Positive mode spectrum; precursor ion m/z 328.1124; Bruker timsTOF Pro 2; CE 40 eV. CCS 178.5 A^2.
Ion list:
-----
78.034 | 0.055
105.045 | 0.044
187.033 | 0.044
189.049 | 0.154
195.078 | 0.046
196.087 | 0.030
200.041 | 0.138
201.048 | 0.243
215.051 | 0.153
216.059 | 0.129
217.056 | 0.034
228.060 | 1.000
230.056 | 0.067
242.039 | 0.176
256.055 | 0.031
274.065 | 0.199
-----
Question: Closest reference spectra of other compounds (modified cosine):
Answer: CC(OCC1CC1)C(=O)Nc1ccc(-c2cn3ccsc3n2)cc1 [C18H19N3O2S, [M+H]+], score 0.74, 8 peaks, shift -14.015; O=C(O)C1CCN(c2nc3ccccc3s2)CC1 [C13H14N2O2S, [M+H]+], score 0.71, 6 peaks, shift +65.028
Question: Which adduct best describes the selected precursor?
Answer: [M+H]+
Question: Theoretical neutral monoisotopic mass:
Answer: 327.1041
Question: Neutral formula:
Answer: C17H17N3O2S
Question: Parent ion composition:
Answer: C17H18N3O2S+
Question: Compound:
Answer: 2-(cyclopropylmethoxy)-N-[2-(thiophen-2-yl)imidazo[1,2-a]pyridin-3-yl]acetamide
Question: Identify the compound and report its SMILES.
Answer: O=C(COCC1CC1)Nc1c(-c2cccs2)nc2ccccn12
